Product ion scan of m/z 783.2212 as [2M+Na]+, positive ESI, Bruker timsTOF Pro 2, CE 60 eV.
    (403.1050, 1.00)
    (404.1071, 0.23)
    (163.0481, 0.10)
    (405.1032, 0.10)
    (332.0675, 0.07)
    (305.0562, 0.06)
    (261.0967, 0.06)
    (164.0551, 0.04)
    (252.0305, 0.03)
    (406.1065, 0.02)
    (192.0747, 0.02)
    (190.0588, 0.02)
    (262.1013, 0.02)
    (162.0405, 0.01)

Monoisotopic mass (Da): 380.1154. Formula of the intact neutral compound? C16H20N4O5S. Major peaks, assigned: 163.0481 C6H8N2NaO2+. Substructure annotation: amide; sulfonamide; benzene ring. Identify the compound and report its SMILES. Cc1cc(NC(=O)CN(C)C(=O)CN(C)S(=O)(=O)c2ccccc2)no1.
